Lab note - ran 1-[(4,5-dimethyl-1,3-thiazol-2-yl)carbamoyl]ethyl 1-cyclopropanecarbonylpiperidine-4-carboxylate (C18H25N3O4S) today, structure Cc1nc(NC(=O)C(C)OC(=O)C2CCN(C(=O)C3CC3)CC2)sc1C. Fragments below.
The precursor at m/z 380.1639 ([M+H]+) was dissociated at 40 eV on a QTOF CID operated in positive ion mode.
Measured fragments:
strong (>30%): 112.076 155.064
medium (5-30%): 84.081 129.048 152.108 180.103 183.059 201.070
CCS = 183.8
